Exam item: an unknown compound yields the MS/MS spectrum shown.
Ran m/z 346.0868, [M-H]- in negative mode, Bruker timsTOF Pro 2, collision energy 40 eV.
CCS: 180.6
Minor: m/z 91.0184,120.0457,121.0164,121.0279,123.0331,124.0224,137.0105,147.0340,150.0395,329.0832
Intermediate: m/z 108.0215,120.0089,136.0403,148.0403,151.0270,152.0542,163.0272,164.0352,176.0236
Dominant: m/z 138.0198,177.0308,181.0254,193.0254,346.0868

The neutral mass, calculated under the [M-H]- assumption, is 346.0868 + 1.0073 = 347.0941 Da.
Taking C16H17N3O4S from the 86 candidates at 10 ppm (+0.3 ppm error, RDBE 10).
Here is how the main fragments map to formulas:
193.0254 C8H5N2O4-, loss of C8H11NS
181.0254 C7H5N2O4-, loss of C9H11NS
177.0308 C8H5N2O3-, loss of C8H11NOS
164.0352 C8H6NO3-, loss of C8H10N2OS
163.0272 C8H5NO3-, loss of C8H11N2OS
151.0270 C7H5NO3-, loss of C9H11N2OS
148.0403 C8H6NO2-, loss of C8H10N2O2S
138.0198 C6H4NO3-, loss of C10H12N2OS
120.0089 C6H2NO2-, loss of C10H14N2O2S
Q: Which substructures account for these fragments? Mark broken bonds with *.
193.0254 *CNC(=O)c1ccc([N+](=O)[O-])c(O)c1
181.0254 *NC(=O)c1ccc([N+](=O)[O-])c(O)c1
177.0308 *CNC(=O)c1ccc([N+](=O)[O-])c(*)c1
151.0270 *C(=O)c1ccc([N+](*)=O)c(O)c1
Pretty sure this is C1CCc2nc(CCNC(=O)c3ccc([N+](=O)[O-])c(O)c3)sc2C1 - formula checks out as C16H17N3O4S.
Remember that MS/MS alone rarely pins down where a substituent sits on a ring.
